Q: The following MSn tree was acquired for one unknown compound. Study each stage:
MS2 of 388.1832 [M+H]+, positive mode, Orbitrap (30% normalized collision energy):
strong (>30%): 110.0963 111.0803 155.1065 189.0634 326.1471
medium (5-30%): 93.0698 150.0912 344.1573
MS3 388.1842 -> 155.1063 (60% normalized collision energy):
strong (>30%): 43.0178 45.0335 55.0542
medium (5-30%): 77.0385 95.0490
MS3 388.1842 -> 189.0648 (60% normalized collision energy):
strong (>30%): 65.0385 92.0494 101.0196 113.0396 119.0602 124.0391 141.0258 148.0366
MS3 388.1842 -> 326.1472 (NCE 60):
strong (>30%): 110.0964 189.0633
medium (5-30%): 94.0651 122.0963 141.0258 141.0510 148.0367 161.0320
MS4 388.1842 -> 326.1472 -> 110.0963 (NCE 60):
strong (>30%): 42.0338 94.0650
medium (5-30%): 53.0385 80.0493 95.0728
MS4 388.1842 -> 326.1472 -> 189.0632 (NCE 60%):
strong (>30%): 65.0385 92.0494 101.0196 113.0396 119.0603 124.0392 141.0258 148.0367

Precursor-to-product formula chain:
C18H25F3N3O3+ -(C9H10F3N3O)-> C9H15O2+
C18H25F3N3O3+ -(C2H6O2)-> C16H19F3N3O+ -(C9H7F3N2O)-> C7H12N+
C18H25F3N3O3+ -(C2H6O2)-> C16H19F3N3O+ -(C8H11NO)-> C8H8F3N2+
1. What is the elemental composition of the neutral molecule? C18H24F3N3O3
2. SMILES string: C1Cc2c(C(F)(F)F)nn(CC(=O)N3CCCC(C4(C)OCCO4)C3)c2C1
